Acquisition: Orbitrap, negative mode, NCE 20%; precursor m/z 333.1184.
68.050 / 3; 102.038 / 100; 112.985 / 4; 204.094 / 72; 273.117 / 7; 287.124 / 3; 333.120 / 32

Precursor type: [M-H]-. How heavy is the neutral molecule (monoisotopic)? 334.1264. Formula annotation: C16H19FN4OS. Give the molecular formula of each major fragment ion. 273.117 C14H17N4S-; 204.094 C11H11FN3-; 102.038 C4H8NS-. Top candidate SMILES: Cc1cc(C)n(-c2ccc(NC(=O)N3CCSCC3)cc2F)n1.
